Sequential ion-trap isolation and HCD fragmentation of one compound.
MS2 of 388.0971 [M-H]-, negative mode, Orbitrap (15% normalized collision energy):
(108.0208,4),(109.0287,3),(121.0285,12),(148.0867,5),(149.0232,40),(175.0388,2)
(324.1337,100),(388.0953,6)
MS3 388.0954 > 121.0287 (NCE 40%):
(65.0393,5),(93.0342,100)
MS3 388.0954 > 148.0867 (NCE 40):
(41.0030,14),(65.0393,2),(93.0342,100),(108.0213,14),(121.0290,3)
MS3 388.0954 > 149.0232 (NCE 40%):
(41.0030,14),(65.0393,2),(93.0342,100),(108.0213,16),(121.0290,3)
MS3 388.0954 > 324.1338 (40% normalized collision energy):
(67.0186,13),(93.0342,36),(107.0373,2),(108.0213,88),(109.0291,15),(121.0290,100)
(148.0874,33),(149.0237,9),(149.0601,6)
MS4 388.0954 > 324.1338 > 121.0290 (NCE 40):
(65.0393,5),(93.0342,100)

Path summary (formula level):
C18H18N3O5S- -(C11H13N3O3S)-> C7H5O2-
C18H18N3O5S- -(O2S)-> C18H18N3O3- -(C11H13N3O)-> C7H5O2-
Formula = C18H19N3O5S
Smiles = CC1Oc2ccccc2OC1C(=O)Nc1ccc2c(c1)N(C)S(=O)(=O)N2C
